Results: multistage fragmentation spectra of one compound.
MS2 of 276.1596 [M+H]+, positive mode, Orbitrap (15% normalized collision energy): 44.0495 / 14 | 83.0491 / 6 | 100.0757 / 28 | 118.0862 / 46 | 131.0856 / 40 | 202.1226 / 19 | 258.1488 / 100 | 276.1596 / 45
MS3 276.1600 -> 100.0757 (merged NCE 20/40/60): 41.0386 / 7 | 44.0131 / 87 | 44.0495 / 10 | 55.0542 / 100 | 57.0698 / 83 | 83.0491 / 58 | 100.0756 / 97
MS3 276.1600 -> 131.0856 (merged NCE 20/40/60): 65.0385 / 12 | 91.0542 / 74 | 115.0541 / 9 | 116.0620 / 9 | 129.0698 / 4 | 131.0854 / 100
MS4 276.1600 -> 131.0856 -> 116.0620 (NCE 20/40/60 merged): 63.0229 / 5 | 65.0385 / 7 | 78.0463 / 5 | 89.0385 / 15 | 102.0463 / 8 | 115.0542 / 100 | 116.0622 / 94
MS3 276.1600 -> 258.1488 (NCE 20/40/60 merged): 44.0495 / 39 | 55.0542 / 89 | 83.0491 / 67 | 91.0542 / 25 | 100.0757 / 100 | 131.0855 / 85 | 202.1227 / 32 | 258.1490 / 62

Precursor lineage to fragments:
C16H22NO3+ -(C11H12O2)-> C5H10NO+
C16H22NO3+ -(C6H11NO3)-> C10H11+ -(CH3)-> C9H8+
C16H22NO3+ -(H2O)-> C16H20NO2+
Assigned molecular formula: C16H21NO3. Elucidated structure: CC(NC(=O)C1CCc2ccccc2C1)C(C)C(=O)O.
